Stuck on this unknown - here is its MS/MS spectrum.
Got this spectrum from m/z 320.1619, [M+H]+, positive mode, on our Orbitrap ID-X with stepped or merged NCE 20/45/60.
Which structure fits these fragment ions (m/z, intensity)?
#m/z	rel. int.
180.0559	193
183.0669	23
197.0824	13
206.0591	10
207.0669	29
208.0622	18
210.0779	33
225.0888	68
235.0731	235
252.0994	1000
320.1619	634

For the [M+H]+ case the neutral comes to 320.1619 - 1.0073 = 319.1546 Da.
5 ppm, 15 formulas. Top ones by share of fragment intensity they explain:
C17H17N7 +0.3 ppm, 100%
C19H20F3N -0.5 ppm, 80%
C9H18F5N7 +0.7 ppm, 99%
C13H22FN3O5 +0.9 ppm, 88%
Since C17H17N7 explains more fragment intensity than any rival, it was chosen (+0.3 ppm, RDBE 13).
Fragment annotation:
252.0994 C12H10N7+, loss of C5H8
235.0731 C12H7N6+, loss of C5H11N
Ontology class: Organoheterocyclic compounds > Pyridines and derivatives > Pyrazolylpyridines
The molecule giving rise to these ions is Nc1ncnc2c1c(-c1cnc3[nH]ccc3c1)nn2C1CCCC1 (C17H17N7).
